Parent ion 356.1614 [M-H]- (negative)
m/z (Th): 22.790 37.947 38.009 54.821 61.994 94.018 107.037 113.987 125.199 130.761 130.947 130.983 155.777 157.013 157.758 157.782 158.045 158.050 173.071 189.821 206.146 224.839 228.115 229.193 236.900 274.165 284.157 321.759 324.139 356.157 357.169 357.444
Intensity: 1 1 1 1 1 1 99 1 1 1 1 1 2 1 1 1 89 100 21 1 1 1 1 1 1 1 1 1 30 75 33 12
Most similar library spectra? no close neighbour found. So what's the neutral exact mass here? 357.1689. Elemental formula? C19H23N3O4. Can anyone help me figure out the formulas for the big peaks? 324.139 C18H18N3O3-; 173.071 C10H9N2O-; 158.050 C9H6N2O-. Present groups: carboxylic acid; amide; methoxy; benzene ring; piperidine; pyrazole. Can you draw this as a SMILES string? COc1ccc(-n2ccc(C(=O)N3CCCCC3CCC(=O)O)n2)cc1. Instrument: Bruker timsTOF Pro 2. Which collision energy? 20/40/60 eV combined. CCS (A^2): 196.2.
